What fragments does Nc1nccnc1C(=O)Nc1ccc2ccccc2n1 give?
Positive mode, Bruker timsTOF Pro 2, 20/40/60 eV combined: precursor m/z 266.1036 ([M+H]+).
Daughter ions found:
- intense, > 30 %: 266.1043 [C14H12N5O+], 145.0770 [C9H9N2+], 128.0503 [C9H6N+]
- moderate, 5–30 %: 122.0356 [C5H4N3O+], 101.0396, 94.0409 [C4H4N3+]
- faint, ≤ 5 %: 248.0938 [C14H10N5+], 171.0562 [C10H7N2O+]
